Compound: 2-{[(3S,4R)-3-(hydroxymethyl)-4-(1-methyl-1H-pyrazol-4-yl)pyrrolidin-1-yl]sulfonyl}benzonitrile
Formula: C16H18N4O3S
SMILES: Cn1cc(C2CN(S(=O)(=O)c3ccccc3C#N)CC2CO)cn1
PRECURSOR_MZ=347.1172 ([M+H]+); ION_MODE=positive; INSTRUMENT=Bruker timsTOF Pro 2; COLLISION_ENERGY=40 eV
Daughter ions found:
94.0656: 23, 95.0610: 100, 102.0344: 37, 106.0657: 12, 121.0766: 45, 130.0403: 14, 132.0686: 12, 133.0767: 18, 135.0924: 73, 139.0871: 54, 147.0921: 35, 148.0900: 12, 153.1026: 13, 162.1035: 24, 163.1102: 13, 165.9964: 53
CCS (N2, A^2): 177.7
